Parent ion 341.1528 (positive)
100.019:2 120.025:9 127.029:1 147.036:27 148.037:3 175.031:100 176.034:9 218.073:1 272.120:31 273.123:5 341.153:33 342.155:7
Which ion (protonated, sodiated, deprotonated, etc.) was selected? [M+H]+
What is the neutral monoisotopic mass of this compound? 340.1448
What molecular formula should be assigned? C17H17FN6O
Canonical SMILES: O=C(c1cc2nccnc2cc1F)N1CCCC(Cn2cncn2)C1
Identity: 6-fluoro-7-{3-[(1H-1,2,4-triazol-1-yl)methyl]piperidine-1-carbonyl}quinoxaline
Which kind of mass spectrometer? Bruker timsTOF Pro 2
Collision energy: 20/40/60 eV combined
Collision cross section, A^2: 180.8
